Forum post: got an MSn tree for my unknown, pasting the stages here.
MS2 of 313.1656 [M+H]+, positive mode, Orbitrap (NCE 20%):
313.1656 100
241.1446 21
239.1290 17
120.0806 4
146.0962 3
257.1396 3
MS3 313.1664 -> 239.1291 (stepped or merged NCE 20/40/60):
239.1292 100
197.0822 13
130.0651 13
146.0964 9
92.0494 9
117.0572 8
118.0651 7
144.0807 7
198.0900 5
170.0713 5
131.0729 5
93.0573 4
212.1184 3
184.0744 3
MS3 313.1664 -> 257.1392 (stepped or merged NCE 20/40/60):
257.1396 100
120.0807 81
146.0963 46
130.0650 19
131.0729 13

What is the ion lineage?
C17H21N4O2+ -(C3H6O2)-> C14H15N4+
C17H21N4O2+ -(C3H4O)-> C14H17N4O+
1. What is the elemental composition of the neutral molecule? C17H20N4O2
2. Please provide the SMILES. CCOC(=O)c1nccc(N2CCCC(c3ccncc3)C2)n1
